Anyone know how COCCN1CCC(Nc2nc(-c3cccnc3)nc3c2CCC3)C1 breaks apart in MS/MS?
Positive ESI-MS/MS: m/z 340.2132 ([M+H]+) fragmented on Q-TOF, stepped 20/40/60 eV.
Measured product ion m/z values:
**ABUNDANT [30-100%]** 340.214 [C19H26N5O+] / 146.061
**LESS ABUNDANT [5-30%]** 253.144 [C15H17N4+] / 237.110 / 188.072
**LOW ABUNDANCE [0-5%]** 285.128 / 190.086 / 172.052 / 148.077 / 96.080 [C6H10N+] / 94.065 [C6H8N+]
CCS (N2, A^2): 178.3
